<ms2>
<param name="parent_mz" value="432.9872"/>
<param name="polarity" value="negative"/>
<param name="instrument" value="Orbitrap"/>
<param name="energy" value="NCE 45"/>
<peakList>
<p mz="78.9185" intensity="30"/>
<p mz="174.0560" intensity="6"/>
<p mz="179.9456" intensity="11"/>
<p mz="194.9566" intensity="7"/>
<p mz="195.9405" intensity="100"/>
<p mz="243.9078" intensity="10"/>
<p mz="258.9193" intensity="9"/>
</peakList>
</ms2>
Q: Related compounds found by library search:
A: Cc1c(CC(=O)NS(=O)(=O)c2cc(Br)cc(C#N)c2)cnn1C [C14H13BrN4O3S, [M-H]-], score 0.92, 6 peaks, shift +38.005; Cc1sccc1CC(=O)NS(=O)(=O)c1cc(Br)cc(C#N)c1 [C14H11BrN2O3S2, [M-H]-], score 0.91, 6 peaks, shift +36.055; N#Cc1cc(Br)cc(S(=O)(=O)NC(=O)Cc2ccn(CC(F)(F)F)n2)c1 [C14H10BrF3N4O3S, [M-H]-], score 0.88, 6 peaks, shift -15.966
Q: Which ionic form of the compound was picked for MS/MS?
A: [M-H]-
Q: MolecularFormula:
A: C18H15BrN2O4S
Q: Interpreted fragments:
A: 258.9193 C7H4BrN2O2S-; 243.9078 C7H3BrNO2S-; 179.9456 C7H3BrN-; 174.0560 C10H8NO2-; 78.9185 Br-
Q: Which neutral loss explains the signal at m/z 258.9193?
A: C11H10O2
Q: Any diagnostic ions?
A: 78.9185 = bromide
Q: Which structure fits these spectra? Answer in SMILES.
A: c1(C#N)cc(Br)cc(S(=O)(=O)NC(=O)C2(c3cccc(OC)c3)CC2)c1
